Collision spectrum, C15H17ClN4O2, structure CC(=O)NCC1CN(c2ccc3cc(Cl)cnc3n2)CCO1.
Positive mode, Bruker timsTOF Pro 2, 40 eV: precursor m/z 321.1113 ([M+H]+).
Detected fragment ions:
{"peaks": {"206.0484": 100.0, "262.0747": 34.1, "179.0377": 12.6, "218.0488": 9.7, "224.0591": 9.0, "279.1013": 7.9, "180.0339": 7.2, "163.0062": 4.4, "321.1123": 2.7, "236.0586": 2.5, "192.0331": 2.5, "178.0294": 2.4, "248.0593": 2.3, "204.0323": 2.0}}
